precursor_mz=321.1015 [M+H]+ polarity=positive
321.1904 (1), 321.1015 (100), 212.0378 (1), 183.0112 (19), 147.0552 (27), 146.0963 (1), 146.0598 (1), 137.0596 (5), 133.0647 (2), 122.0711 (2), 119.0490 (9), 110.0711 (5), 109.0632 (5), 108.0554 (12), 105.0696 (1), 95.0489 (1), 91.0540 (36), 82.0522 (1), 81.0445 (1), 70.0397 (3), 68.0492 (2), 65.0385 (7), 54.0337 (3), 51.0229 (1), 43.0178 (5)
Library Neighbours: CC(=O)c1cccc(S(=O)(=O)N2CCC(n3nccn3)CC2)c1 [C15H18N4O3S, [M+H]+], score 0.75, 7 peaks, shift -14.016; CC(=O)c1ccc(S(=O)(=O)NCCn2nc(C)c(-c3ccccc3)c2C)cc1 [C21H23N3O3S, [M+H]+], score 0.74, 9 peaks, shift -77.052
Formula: C14H16N4O3S
Smiles: O=S(=O)(c1ccc(C(C)=O)cc1)N1CC(Cn2cncn2)C1
Instrument: Orbitrap ID-X, MSn scans merged into one pseudo-MS2
Collision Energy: stepped or merged NCE 20/40/45/60
